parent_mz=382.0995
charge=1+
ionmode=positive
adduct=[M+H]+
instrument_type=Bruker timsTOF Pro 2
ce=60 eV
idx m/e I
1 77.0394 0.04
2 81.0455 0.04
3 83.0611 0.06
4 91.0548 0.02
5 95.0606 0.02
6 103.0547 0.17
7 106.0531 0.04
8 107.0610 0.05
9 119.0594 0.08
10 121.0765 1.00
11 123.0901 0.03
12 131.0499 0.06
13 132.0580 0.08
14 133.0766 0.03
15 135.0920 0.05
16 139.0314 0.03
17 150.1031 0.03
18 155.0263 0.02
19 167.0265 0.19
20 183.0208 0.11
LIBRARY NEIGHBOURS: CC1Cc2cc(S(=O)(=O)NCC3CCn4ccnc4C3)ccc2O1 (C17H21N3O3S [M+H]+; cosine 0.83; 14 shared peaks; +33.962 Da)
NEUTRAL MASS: 381.0914
FORMULA: C17H20ClN3O3S
FRAGMENTS: 167.0265 C9H8ClO+, 135.0920 C8H11N2+, 131.0499 C9H7O+, 121.0765 C7H9N2+, 119.0594 C7H7N2+, 107.0610 C6H7N2+, 103.0547 C8H7+, 83.0611 C4H7N2+
SMILES: CC1Cc2cc(S(=O)(=O)NCC3CCn4ccnc4C3)cc(Cl)c2O1
